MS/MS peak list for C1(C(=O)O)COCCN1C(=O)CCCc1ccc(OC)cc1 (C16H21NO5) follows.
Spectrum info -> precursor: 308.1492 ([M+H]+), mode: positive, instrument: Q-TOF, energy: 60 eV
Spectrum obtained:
77.039,13 "C6H5+"; 78.047,7 "C6H6+"; 86.060,15 "C4H8NO+"; 91.055,29 "C7H7+"; 103.055,8 "C8H7+"; 105.071,14 "C8H9+"; 115.055,9 "C9H7+"; 116.062,9 "C9H8+"; 121.065,100 "C8H9O+"; 127.055,9 "C10H7+"; 135.081,11 "C9H11O+"; 144.058,24 "C10H8O+"
Ion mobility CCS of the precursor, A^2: 168.9
